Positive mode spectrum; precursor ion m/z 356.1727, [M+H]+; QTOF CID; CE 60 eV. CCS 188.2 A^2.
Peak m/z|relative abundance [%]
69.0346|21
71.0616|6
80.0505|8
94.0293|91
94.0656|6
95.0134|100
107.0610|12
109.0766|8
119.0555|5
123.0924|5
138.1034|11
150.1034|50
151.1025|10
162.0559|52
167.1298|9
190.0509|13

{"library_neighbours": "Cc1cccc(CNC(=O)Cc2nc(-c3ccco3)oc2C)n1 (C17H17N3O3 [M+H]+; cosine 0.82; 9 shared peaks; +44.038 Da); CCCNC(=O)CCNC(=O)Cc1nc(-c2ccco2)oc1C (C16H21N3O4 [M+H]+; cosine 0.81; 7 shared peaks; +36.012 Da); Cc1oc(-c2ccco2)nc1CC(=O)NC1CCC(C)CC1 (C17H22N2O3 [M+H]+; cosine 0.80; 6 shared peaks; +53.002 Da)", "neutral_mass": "355.1644", "candidate_formulas": "C18H21N5O3 (+2.8 ppm), C10H25N7O5S (+4.6 ppm), C14H27ClFN3O4 (-5.6 ppm); 46 CHNOPSFCl formulas within 10 ppm", "formula": "C18H21N5O3", "fragments": "190.0509 C10H8NO3+; 162.0559 C9H8NO2+; 150.1034 C8H12N3+; 94.0293 C5H4NO+; 69.0346 C4H5O+", "smiles": "c1(CNC(=O)Cc2nc(-c3ccco3)oc2C)cc(C)nc(N(C)C)n1"}
